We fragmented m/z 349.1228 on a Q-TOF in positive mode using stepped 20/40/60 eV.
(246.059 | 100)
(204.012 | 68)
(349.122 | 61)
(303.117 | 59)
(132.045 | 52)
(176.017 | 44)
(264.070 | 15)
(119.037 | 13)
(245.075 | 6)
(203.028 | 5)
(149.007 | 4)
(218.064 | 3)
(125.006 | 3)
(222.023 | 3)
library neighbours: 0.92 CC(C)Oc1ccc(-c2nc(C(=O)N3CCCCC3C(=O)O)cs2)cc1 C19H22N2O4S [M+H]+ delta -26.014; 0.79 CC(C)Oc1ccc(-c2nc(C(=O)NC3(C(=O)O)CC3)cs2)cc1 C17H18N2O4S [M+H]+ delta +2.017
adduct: [M+H]+
formula: C17H20N2O4S
fragments: 303.117 C16H19N2O2S+, 246.059 C13H12NO2S+, 245.075 C13H13N2OS+, 218.064 C12H12NOS+, 204.012 C10H6NO2S+, 203.028 C10H7N2OS+, 176.017 C9H6NOS+
neutral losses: CH2O2 (formic acid (or H2O + CO)) to 303.117
groups: carboxylic acid, amide, benzene ring, thiazole
smiles: C(C)(C)(NC(=O)c1csc(-c2ccc(OC(C)C)cc2)n1)C(=O)O
